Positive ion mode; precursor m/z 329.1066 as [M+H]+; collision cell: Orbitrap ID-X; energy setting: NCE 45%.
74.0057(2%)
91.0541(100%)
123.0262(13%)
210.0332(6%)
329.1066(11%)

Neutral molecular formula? C16H16N4O2S
Which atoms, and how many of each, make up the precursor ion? C16H17N4O2S+
RDB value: 11
In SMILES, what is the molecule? C1(=O)C2CN(c3nc(C)ns3)CC2C(=O)N1Cc1ccccc1
